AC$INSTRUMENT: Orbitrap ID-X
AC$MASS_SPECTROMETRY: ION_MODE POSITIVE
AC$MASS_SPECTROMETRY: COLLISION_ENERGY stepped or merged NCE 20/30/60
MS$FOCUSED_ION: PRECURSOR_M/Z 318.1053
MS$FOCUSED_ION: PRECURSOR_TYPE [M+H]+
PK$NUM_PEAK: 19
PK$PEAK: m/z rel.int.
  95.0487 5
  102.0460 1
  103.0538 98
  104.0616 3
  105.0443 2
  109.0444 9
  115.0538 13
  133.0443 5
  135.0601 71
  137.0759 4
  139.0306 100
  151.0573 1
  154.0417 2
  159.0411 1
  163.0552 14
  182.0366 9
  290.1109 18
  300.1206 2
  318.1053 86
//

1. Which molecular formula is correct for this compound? C18H17ClFNO
2. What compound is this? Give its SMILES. O=C(NCCc1ccc(Cl)cc1)C1(c2ccc(F)cc2)CC1
